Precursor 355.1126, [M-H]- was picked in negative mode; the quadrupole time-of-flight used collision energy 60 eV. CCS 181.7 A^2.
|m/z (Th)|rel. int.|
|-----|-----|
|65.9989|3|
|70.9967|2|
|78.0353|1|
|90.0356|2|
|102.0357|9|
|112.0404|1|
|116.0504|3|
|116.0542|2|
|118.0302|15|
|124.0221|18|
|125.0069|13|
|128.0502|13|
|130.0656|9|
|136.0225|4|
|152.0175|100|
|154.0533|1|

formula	C19H20N2O3S
smiles	CCOC(=O)c1c(NC(=O)Cc2c[nH]c3ccccc23)sc(C)c1C
